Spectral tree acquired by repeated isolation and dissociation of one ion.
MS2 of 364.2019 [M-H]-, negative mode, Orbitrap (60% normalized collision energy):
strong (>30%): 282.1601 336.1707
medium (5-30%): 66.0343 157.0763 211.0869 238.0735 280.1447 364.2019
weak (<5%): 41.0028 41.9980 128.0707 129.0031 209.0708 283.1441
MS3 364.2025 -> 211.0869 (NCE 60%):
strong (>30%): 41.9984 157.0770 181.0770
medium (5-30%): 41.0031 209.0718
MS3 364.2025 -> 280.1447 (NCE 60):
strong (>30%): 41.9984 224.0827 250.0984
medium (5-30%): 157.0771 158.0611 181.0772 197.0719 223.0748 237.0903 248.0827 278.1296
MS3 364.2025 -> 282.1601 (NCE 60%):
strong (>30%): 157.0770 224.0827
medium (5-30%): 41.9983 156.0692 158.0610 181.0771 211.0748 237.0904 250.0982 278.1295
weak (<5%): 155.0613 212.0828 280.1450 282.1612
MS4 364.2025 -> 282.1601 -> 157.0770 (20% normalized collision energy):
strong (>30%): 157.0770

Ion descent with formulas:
C22H26N3O2- -(C9H15NO)-> C13H11N2O-
C22H26N3O2- -(C5H8O)-> C17H18N3O-
C22H26N3O2- -(C5H6O)-> C17H20N3O- -(C7H11NO)-> C10H9N2-
Question: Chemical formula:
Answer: C22H27N3O2
Question: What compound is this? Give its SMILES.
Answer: Cc1ccc2c(C(=O)N3CCCCCC3)cc(NC(=O)C3CCC3)cc2n1
Question: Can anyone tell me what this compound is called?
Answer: N-[5-(AZEPANE-1-CARBONYL)-2-METHYLQUINOLIN-7-YL]CYCLOBUTANECARBOXAMIDE
